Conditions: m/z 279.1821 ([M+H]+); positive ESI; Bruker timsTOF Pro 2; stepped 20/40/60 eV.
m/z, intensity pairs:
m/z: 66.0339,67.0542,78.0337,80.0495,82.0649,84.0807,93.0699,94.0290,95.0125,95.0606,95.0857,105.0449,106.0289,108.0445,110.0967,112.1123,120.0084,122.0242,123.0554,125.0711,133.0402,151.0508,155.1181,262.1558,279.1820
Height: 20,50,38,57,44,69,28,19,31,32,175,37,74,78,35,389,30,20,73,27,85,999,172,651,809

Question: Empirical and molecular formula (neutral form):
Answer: C14H22N4O2
Question: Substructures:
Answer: amide; primary amine; piperidine
Question: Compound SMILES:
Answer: CC(N)C1CCCCN1C(=O)c1cc(C(N)=O)cn1C
Question: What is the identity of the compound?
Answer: 5-[2-(1-aminoethyl)piperidine-1-carbonyl]-1-methyl-1H-pyrrole-3-carboxamide
